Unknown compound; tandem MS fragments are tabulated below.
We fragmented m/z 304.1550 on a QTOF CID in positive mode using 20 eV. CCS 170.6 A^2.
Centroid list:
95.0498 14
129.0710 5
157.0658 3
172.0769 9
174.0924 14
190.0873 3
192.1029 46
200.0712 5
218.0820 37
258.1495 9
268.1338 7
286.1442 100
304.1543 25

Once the [M+H]+ adduct is accounted for, M = 304.1550 - 1.0073 = 303.1477 Da.
Accurate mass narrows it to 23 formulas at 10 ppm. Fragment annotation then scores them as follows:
C8H23FN5O4P +1.8 ppm, 95%
C17H21NO4 +2.2 ppm, 97%
C10H18FN7O3 +7.3 ppm, 95%
Equal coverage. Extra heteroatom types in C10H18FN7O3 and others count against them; C17H21NO4 stands (+2.2 ppm, RDBE 8).
Main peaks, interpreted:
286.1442 C17H20NO3+, loss of water (H2O)
218.0820 C12H12NO3+, loss of C5H10O
192.1029 C11H14NO2+, loss of C6H8O2
174.0924 C11H12NO+, loss of C6H10O3
95.0498 C6H7O+, loss of C11H15NO3
Candidate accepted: C(=O)(N1CC(C(=O)O)C(c2ccccc2)C1)C1(O)CCCC1, C17H21NO4.
